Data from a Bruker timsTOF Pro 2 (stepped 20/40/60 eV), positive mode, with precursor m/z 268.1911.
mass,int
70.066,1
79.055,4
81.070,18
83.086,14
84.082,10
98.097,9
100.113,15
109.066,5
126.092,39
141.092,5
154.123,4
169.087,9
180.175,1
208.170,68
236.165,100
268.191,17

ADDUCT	[M+H]+
NEUTRAL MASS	267.1834
FORMULA	C15H25NO3
DIAGNOSTIC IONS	84.082 = tetrahydropyridinium (piperidine type)
SMILES	COC(=O)C1CCCC(C(=O)N2CCCC(C)C2)C1
